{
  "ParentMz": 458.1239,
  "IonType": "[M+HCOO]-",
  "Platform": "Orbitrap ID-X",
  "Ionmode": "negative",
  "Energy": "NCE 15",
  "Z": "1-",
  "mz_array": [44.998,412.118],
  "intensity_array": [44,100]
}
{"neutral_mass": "413.1255", "precursor_ion": "C21H21ClN5O5-", "formula": "C20H20ClN5O3", "name": "N-[(2H-1,3-BENZODIOXOL-5-YL)METHYL]-1-{8-CHLORO-[1,2,4]TRIAZOLO[4,3-A]PYRIDIN-3-YL}PIPERIDINE-3-CARBOXAMIDE", "smiles": "O=C(NCc1ccc2c(c1)OCO2)C1CCCN(c2nnc3c(Cl)cccn23)C1"}
